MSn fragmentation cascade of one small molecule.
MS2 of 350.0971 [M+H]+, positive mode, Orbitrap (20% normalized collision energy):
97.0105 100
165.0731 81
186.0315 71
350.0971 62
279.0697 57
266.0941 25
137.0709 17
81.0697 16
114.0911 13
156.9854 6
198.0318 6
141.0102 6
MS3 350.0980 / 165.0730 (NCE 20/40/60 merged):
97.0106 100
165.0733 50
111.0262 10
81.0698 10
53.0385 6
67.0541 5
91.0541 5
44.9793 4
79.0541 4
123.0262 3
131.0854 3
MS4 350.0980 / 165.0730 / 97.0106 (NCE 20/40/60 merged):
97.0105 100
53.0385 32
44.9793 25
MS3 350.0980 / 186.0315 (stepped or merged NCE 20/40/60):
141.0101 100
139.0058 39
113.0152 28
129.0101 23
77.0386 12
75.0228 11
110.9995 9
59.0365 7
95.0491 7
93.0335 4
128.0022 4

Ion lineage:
C18H21ClNO2S+, minus C8H8ClNO2 gives C10H13S+, minus C5H8 gives C5H5S+
C18H21ClNO2S+, minus C10H12S gives C8H9ClNO2+
formula	C18H20ClNO2S
smiles	O=C(COc1ccc(Cl)cc1)NCC1(c2ccsc2)CCCC1
